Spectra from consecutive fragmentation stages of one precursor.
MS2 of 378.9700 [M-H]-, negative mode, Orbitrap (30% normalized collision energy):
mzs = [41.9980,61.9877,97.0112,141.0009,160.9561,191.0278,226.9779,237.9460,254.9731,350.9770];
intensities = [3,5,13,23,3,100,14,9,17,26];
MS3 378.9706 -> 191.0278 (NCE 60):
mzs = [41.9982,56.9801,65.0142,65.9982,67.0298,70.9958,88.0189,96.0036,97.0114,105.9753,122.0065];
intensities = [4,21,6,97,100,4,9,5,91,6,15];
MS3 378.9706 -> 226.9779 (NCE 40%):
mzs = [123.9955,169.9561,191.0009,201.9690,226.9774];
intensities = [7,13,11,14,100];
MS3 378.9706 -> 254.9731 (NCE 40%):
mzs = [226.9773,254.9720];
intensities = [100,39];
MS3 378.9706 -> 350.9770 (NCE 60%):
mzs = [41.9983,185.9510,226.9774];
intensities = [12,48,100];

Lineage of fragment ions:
C16H9Cl2N2O3S- -(C7H4O2S)-> C9H5Cl2N2O-
C16H9Cl2N2O3S- -(C6H4OS)-> C10H5Cl2N2O2-
C16H9Cl2N2O3S- -(CO)-> C15H9Cl2N2O2S-
Predicted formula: C16H10Cl2N2O3S. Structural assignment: Cc1cc(C(=O)NN=Cc2coc3c(Cl)cc(Cl)cc3c2=O)cs1. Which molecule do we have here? N'-[(6,8-dichloro-4-oxo-4H-chromen-3-yl)methylene]-5-methyl-3-thiophenecarbohydrazide.
